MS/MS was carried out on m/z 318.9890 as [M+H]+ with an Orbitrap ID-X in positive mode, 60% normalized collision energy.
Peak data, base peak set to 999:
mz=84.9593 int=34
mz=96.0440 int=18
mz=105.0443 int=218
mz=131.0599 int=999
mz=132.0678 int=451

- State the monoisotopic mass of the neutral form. 317.9826
- MolecularFormula: C14H11BrN2S
- Identify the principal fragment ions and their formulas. 132.0678 C8H8N2+, 131.0599 C8H7N2+
- Identify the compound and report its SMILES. Brc1ccc(SCc2cn3ccccc3n2)cc1
